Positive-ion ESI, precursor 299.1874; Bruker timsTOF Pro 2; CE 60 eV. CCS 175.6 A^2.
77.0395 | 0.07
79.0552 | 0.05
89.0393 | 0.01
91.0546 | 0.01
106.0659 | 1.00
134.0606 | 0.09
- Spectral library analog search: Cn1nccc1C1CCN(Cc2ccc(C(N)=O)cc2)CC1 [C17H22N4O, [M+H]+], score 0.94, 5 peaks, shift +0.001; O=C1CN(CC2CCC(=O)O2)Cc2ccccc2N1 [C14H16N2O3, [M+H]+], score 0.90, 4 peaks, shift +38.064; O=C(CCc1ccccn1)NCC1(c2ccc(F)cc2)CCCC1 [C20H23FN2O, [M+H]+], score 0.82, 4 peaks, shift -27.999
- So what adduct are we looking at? [M+H]+
- So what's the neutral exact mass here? 298.1794
- What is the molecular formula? C17H22N4O
- Which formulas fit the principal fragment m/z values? 134.0606 C8H8NO+; 106.0659 C7H8N+; 77.0395 C6H5+
- Do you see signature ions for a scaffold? 77.0395 = phenyl
- Which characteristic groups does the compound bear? amide, tertiary amine, benzene ring, piperidine, pyrazole
- Proposed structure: Cc1cnn(C2CCCN(Cc3ccc(C(N)=O)cc3)C2)c1
